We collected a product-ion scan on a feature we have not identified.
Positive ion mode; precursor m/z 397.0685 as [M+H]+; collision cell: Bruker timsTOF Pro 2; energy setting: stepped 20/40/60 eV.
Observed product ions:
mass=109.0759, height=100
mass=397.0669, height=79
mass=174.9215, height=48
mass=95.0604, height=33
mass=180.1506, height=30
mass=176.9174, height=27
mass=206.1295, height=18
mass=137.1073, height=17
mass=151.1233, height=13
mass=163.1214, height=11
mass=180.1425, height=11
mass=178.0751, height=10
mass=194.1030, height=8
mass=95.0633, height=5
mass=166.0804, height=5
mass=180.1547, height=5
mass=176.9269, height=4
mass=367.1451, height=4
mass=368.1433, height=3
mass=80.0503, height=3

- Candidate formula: C16H21BrN4OS
- Enter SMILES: Cn1ncc2c1CC(C)(C)CN(C(=O)NCc1ccc(Br)s1)C2
